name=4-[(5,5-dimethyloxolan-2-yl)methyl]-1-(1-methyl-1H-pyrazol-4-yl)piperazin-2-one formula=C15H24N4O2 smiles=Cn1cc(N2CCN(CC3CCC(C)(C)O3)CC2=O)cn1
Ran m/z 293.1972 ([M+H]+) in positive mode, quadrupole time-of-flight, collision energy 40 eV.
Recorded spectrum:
191.1301 (25%)
165.1135 (24%)
156.1388 (32%)
138.1031 (33%)
124.0873 (100%)
96.0558 (19%)
95.0859 (24%)
95.0604 (27%)
CCS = 176.0
